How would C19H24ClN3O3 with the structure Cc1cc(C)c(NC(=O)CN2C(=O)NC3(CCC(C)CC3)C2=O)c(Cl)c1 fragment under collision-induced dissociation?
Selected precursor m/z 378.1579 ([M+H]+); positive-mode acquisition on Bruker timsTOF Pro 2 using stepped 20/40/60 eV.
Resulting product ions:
- major, 30-100%: 167.118	195.114	223.108
- moderate, 5-30%: 95.086	107.086	124.113	138.092	360.148	378.158
- minor, 0-5%: 67.054	79.054	85.040	93.070	110.097	123.081	156.058
